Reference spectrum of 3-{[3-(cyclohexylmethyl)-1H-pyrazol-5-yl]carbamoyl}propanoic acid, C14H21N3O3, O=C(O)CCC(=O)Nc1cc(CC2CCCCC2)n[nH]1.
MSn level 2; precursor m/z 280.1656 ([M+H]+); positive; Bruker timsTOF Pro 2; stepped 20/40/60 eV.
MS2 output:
180.1503: 100% "C10H18N3+", 216.1501: 78% "C13H18N3+", 262.1561: 56% "C14H20N3O2+", 280.1664: 43% "C14H22N3O3+", 234.1608: 28% "C13H20N3O+", 133.0639: 9%, 84.0563: 8% "C3H6N3+", 97.0640: 5%, 96.0561: 3% "C4H6N3+", 138.0666: 3% "C6H8N3O+", 166.0619: 3% "C7H8N3O2+", 190.1345: 3% "C11H16N3+", 120.0563: 3% "C6H6N3+", 101.0241: 2% "C4H5O3+", 192.1502: 2% "C11H18N3+"
CCS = 173.7
